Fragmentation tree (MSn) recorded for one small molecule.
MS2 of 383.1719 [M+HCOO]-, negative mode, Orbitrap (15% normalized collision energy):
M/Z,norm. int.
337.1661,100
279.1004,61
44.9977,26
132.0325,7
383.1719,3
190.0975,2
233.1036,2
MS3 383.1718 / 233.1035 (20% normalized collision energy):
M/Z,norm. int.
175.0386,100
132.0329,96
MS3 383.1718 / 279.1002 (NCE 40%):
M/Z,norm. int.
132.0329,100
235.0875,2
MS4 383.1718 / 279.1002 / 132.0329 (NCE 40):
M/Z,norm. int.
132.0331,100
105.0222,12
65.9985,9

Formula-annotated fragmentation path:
C20H23N4O4-, minus C9H10O2 gives C11H13N4O2-
C20H23N4O4-, minus C4H10NO2 gives C16H13N3O2-, minus C9H9NO gives C7H4N2O-
- Suggest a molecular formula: C19H22N4O2
- Deduced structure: c12cc(NC(=O)NCCc3ccccc3)ccc1onc2CN(C)C
